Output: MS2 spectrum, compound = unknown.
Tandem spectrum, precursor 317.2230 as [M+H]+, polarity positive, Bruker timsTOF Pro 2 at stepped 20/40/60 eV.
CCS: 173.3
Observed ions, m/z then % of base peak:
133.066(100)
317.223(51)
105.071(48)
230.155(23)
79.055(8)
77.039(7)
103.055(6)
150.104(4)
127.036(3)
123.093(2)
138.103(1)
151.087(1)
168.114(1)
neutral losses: C4H9NO (morpholine) to 230.155
formula: C19H28N2O2
smiles: Cc1cccc(C(=O)N2CCCC(N3CCOCC3)CC2)c1C
